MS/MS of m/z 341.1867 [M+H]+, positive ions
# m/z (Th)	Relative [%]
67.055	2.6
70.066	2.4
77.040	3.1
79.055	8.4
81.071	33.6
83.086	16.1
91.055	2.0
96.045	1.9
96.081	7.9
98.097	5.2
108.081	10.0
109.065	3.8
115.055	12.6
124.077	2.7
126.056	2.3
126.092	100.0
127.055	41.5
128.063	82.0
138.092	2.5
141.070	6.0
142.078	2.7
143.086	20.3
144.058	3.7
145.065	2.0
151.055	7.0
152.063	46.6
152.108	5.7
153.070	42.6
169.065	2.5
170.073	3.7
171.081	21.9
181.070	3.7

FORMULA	C20H24N2O3
NAME	3-[2-(naphthalen-1-yloxy)propanamido]cyclohexane-1-carboxamide
SMILES	C1CCC(C(N)=O)CC1NC(=O)C(C)Oc1cccc2ccccc12
INSTRUMENT	Bruker timsTOF Pro 2
COLLISION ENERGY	60 eV
CCS	185.2
